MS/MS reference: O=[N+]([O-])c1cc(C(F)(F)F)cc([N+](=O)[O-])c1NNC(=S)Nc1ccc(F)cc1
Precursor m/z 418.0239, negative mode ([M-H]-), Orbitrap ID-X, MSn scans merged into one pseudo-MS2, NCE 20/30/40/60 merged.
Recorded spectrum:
**LARGE, over 30%** 135.0362 167.0083 [C7H4FN2S-] 219.0018 234.9789 235.9866 250.0072 260.9815
**MEDIUM, 5 to 30%** 41.0143 45.9931 [NO2-] 115.0301 159.0057 160.0138 161.0216 173.0091 187.0120 [C7H2F3N2O-] 190.0118 [C7H3F3NO2-] 218.9838 221.9836 371.0218 [C14H7F4N4O2S-] 418.0225 [C14H8F4N5O4S-]
